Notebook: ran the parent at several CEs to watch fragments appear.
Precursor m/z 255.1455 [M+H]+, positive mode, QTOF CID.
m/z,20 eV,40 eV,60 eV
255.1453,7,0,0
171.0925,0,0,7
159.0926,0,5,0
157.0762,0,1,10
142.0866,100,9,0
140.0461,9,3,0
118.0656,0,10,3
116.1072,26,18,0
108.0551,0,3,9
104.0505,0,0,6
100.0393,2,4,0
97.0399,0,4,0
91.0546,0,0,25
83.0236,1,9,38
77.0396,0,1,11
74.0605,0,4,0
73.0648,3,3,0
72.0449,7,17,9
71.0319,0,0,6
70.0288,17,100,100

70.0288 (C3H4NO+) becomes the base peak at high energy, while 142.0866 (C7H12NO2+) holds that role at low energy.
Formula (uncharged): C11H18N4O3. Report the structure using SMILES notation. CCC1CN(C(=O)NCc2nc(C)no2)CCO1.
